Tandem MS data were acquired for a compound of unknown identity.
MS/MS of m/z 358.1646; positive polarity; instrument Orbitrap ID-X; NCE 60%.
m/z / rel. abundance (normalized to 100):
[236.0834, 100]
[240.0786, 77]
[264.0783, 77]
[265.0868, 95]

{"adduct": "[M+H]+", "formula": "C20H23NO5", "name": "Rogersine beta-N-oxide", "smiles": "COc1cc2c(cc1O)CC1c3c(cc(OC)c(OC)c3-2)CC[N+]1(C)[O-]"}
